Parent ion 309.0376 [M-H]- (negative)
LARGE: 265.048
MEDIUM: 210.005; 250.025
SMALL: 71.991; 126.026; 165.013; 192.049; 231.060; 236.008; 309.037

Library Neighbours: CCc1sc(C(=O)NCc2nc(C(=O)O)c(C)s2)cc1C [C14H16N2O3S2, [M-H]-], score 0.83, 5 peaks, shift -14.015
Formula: C13H14N2O3S2
Fragments: 265.048 C12H13N2OS2-; 250.025 C11H10N2OS2-
Smiles: Cc1cc(C(=O)NCc2nc(C(=O)O)c(C)s2)sc1C
Name: 2-{[(4,5-dimethylthiophen-2-yl)formamido]methyl}-5-methyl-1,3-thiazole-4-carboxylic acid
Instrument: Bruker timsTOF Pro 2
Collision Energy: 20 eV
Ccs: 178.2
